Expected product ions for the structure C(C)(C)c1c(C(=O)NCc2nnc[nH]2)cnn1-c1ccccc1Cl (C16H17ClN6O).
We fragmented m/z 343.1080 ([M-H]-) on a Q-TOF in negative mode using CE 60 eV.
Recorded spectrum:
dominant:
97.0521 / 126.0109 / 167.0614
intermediate:
68.0253 / 107.0382 / 159.0203 / 168.0706 / 233.0938
minor:
90.0347
Collision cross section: 189.2
